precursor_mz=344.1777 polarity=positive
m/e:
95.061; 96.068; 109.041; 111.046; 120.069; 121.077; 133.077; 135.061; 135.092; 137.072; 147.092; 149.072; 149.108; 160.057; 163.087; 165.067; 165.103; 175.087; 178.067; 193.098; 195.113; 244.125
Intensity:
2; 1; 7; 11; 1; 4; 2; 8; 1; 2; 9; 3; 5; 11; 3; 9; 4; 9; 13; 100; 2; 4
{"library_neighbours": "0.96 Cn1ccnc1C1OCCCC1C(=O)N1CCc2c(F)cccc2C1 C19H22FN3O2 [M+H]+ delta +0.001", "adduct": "[M+H]+", "formula": "C19H22FN3O2", "fragments": "193.098 C10H13N2O2+, 178.067 C10H9FNO+, 165.103 C9H13N2O+, 165.067 C8H9N2O2+, 160.057 C10H7FN+, 135.061 C9H8F+, 121.077 C7H9N2+, 111.046 C6H7O2+", "rdbe": "10", "smiles": "Cn1ccnc1C1OCCCC1C(=O)N1CCc2cc(F)ccc2C1", "instrument": "Bruker timsTOF Pro 2", "collision_energy": "40 eV", "ccs": "177.8"}
